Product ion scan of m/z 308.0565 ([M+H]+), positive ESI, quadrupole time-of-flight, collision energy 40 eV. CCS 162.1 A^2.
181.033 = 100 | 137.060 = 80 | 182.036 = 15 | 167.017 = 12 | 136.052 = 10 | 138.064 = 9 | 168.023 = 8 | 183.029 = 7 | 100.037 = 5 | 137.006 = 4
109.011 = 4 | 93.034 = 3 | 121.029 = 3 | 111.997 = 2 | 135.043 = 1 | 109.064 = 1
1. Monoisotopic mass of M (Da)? 307.0490
2. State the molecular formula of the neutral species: C12H12F3NO3S
3. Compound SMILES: O=C(CSc1ccc2c(c1)OCCO2)NCC(F)(F)F
